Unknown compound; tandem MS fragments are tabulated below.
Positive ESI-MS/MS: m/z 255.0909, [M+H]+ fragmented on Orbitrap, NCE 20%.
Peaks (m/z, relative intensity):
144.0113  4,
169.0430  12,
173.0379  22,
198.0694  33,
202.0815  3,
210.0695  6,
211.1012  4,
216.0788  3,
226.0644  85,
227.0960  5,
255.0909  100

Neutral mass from [M+H]+: 255.0909 - 1.0073 = 254.0836 Da.
We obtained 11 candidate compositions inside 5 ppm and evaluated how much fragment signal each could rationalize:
C10H14N4O2S -0.5 ppm, 97%
C9H16ClFN2O3 +1.1 ppm, 75%
C8H8F2N8 -1.5 ppm, 63%
C8H16FN2O4P +1.8 ppm, 21%
C10H11F5N2 -2.4 ppm, 61%
The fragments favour C10H14N4O2S (-0.5 ppm; RDBE 6).
Interpretation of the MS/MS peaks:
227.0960 C9H15N4OS+, loss of carbon monoxide (CO)
226.0644 C9H12N3O2S+, loss of CH3N
211.1012 C9H15N4S+, loss of CO2
210.0695 C9H12N3OS+, loss of formamide (or NH3 + CO) (CH3NO)
198.0694 C8H12N3OS+, loss of C2H3NO
169.0430 C7H9N2OS+, loss of C3H6N2O
Pieces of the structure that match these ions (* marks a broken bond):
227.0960 *CN(CCN*)C(=O)c1csc(CCN)n1
226.0644 *Cc1nc(C(=O)N2CCNC(=O)C2)cs1
210.0695 *CCN(C*)C(=O)c1csc(CCN)n1
Spectrum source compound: NCCc1nc(C(=O)N2CCNC(=O)C2)cs1, C10H14N4O2S.
